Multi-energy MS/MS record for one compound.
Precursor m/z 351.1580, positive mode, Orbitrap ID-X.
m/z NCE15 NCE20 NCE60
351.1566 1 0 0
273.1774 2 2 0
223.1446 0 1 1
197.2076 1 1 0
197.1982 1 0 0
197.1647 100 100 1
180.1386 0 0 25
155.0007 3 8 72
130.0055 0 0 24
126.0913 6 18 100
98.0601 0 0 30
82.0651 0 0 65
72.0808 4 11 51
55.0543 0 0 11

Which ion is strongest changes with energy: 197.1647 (C11H21N2O+) at the low end, 126.0913 (C7H12NO+) at the high end.
1. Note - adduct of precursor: [M+H]+
2. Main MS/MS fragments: 197.1647 C11H21N2O+, 180.1386 C11H18NO+, 155.0007 C6H4ClN2O+, 126.0913 C7H12NO+, 98.0601 C5H8NO+, 82.0651 C5H8N+, 72.0808 C4H10N+, 55.0543 C4H7+
3. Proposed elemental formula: C17H23ClN4O2
4. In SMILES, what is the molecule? O=C(CC1CCN(C(=O)Nc2cc(Cl)ccn2)CC1)N1CCCC1
